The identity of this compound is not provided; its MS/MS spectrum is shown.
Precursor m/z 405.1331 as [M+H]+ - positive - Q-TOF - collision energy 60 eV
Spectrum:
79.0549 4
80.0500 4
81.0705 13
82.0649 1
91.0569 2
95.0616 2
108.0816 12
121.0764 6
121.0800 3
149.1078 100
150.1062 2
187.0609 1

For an [M+H]+ ion, the uncharged species has mass 405.1331 - 1.0073 = 404.1258 Da.
Neutral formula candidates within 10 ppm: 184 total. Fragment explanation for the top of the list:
C12H21ClN10O2S 0.0 ppm, 100%
C11H21N10O3PS +0.4 ppm, 100%
C16H24N2O8S +1.2 ppm, 100%
C18H21FN6S2 +1.3 ppm, 100%
C17H20N6O4S -2.1 ppm, 100%
Spectrum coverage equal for C17H20N6O4S and C16H24N2O8S. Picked C17H20N6O4S, -2.1 ppm, RDBE 11.
Which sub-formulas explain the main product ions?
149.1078 C9H13N2+, loss of C8H8N4O4S
121.0764 C7H9N2+, loss of C10H12N4O4S
Cleaved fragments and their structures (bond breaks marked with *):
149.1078 *Cc1nc(C)n2c1CCCC2
121.0764 *c1nc(*)n2c1CCCC2
These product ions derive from Cc1nc(CNS(=O)(=O)c2cnc3c(c2)c(=O)[nH]c(=O)n3C)c2n1CCCC2, molecular formula C17H20N6O4S.
